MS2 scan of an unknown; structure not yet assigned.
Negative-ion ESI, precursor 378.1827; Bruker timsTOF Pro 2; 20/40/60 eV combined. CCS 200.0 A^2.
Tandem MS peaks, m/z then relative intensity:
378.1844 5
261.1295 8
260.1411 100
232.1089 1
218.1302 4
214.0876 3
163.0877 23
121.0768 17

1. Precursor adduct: [M-H]-
2. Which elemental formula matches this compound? C22H25N3O3
3. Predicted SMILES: C1(C(=O)Nc2cccc(N(C)C(C)=O)c2)CCCN1C(=O)Cc1ccccc1
